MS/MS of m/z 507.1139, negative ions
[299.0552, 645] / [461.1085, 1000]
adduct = [M+HCOO]-
formula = C22H22O11
precursor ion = C23H23O13-
class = Phenylpropanoids and polyketides / Isoflavonoids
name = Tectoridin
smiles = COc1c(OC2OC(CO)C(O)C(O)C2O)cc2occ(-c3ccc(O)cc3)c(=O)c2c1O
reported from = Iris domestica, Iris tectorum, Pueraria montana, Iris spuria and others
instrument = Orbitrap ID-X
collision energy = 20% (normalized)
